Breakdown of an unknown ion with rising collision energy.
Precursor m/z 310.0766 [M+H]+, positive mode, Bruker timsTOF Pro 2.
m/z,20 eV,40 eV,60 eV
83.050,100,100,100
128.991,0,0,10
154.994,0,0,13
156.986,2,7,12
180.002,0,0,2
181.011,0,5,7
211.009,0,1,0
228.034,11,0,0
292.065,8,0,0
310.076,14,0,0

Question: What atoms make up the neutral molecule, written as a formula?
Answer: C14H13ClFN3O2
Question: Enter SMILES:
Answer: CC1CC1C(=O)NCc1noc(-c2ccc(Cl)cc2F)n1
